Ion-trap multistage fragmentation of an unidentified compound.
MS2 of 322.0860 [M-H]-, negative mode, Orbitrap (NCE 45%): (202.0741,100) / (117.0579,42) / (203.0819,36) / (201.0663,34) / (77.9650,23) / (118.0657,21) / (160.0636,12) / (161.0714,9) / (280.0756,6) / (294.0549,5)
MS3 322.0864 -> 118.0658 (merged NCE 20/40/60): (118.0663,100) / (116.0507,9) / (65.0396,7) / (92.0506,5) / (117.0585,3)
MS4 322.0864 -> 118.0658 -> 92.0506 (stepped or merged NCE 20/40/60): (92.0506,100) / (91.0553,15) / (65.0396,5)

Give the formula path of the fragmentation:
C14H16N3O4S- -(C6H8N2O4S)-> C8H8N- -(C2H2)-> C6H6N-
formula: C14H17N3O4S
smiles: O=C1CC(c2ccc(NS(=O)(=O)N3CCC3)cc2)CC(=O)N1
